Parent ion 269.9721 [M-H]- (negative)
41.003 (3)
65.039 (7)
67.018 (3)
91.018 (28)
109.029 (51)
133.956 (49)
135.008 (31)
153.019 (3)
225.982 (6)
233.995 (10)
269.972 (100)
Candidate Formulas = C7H5ClF3N3OS (-0.1 ppm), C9H3ClFN3O4 (-0.9 ppm), C8H3F2N5S2 (-1.5 ppm), C9H5NO7S (+2.6 ppm), C11H7Cl2NO3 (-3.4 ppm); 13 CHNOPSFCl formulas within 5 ppm
Formula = C11H7Cl2NO3
Fragments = 233.995 C11H5ClNO3-; 135.008 C7H3O3-; 133.956 C4H2Cl2N-; 109.029 C6H5O2-; 91.018 C6H3O-
Smiles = O=C(c1cc(Cl)c(Cl)[nH]1)c1c(O)cccc1O
Name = Pyoluteorin
Instrument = Orbitrap ID-X
Collision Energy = merged NCE 20/30/45/60
